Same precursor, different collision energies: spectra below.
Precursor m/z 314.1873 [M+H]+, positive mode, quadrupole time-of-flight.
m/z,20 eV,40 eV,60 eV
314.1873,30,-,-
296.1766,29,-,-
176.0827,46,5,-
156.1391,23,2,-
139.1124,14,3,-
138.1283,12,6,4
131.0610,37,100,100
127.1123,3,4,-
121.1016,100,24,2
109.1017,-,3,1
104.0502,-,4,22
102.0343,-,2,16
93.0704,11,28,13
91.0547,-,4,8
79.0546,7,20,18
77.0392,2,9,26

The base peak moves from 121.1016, C9H13+, at the lowest energy to 131.0610, C8H7N2+, at the highest.
Product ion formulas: 296.1766 C18H22N3O+, 176.0827 C9H10N3O+, 156.1391 C9H18NO+, 139.1124 C9H15O+, 138.1283 C9H16N+, 131.0610 C8H7N2+, 121.1016 C9H13+, 104.0502 C7H6N+. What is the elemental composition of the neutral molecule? C18H23N3O2. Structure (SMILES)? C12(CCCCC1)C(O)CCN2C(=O)CNc1ccc(C#N)cc1.
